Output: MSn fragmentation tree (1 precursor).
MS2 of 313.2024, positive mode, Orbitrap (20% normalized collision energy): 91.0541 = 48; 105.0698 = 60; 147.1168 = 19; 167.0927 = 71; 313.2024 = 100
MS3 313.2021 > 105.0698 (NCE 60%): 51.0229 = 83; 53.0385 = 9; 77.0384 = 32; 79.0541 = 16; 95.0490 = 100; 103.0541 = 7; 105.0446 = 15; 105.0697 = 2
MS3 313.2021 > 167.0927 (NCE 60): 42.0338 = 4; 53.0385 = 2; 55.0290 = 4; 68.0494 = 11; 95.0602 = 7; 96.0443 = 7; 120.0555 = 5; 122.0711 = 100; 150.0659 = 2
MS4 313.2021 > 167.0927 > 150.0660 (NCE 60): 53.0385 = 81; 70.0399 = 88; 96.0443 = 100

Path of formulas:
C18H25N4O+ -(C10H16N4O)-> C8H9+
C18H25N4O+ -(C11H14)-> C7H11N4O+ -(H3N)-> C7H8N3O+
{"adduct": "[M+H]+", "formula": "C18H24N4O", "smiles": "C(CC(C)C)(NC(=O)C1CCn2ncnc2C1)c1ccccc1"}
